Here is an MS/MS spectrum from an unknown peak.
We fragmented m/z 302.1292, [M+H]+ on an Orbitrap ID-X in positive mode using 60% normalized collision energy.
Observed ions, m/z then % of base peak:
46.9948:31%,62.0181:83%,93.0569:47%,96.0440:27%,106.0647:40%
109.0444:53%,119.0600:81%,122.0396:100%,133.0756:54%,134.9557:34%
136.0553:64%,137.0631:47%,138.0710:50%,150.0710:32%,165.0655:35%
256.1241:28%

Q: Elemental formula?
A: C16H16FN3O2
Q: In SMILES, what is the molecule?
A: c1cc(F)ccc1N1CCN(c2cccc(C(=O)O)n2)CC1
